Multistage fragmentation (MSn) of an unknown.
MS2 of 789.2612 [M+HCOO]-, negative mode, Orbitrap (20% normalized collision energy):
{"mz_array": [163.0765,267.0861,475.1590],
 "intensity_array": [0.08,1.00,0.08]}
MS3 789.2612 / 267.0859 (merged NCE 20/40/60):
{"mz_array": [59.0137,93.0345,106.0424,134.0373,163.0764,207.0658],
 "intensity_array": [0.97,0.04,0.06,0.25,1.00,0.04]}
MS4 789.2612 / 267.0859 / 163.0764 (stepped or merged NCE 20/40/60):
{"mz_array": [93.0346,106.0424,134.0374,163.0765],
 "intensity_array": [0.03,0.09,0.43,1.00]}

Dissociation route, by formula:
C38H45O18-, minus C25H30O12 gives C13H15O6-, minus C3H4O4 gives C10H11O2-
1. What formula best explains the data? C37H44O16
2. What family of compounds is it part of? Organooxygen compounds / Carbohydrates and carbohydrate conjugates
3. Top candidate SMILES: CC(=O)OC(C)C(O)(Cc1ccc(O)cc1)C(=O)OC(C)C(O)(Cc1ccc(O)cc1)C(=O)OCc1ccc(OC2OC(CO)C(O)C(O)C2O)cc1
